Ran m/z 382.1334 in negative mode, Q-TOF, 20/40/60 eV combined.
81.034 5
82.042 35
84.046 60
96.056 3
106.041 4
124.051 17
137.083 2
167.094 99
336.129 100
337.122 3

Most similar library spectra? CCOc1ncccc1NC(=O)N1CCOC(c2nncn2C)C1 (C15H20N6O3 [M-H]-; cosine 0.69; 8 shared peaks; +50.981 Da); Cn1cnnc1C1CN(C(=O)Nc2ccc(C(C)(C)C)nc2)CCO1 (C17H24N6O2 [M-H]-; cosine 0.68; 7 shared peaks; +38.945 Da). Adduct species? [M+HCOO]-. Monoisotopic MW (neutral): 337.1350. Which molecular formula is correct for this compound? C15H17F2N5O2. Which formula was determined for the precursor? C16H18F2N5O4-. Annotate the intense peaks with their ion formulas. 336.129 C15H16F2N5O2-; 167.094 C7H11N4O-; 84.046 C4H6NO-. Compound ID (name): N-[(3,4-difluorophenyl)methyl]-2-(4-methyl-4H-1,2,4-triazol-3-yl)morpholine-4-carboxamide. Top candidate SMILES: Cn1cnnc1C1CN(C(=O)NCc2ccc(F)c(F)c2)CCO1.
